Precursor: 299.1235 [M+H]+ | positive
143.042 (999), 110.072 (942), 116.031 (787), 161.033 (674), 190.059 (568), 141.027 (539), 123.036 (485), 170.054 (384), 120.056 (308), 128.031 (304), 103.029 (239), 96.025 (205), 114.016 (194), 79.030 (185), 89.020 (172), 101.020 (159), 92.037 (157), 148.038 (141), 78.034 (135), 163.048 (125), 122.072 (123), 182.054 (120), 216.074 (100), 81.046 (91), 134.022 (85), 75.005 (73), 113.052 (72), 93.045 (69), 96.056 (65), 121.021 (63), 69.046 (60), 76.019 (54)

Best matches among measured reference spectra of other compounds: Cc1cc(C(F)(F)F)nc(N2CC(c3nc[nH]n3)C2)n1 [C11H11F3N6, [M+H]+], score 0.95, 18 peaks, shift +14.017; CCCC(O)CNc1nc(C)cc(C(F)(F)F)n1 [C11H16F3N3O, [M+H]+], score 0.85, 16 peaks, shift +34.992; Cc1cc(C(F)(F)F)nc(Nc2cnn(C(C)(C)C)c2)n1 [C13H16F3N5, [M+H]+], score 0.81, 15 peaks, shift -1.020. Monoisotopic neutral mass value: 298.1154. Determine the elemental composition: C12H13F3N6. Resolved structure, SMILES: Cc1cc(C(F)(F)F)nc(N2CC(c3n[nH]c(C)n3)C2)n1. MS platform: Bruker timsTOF Pro 2. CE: 60 eV.
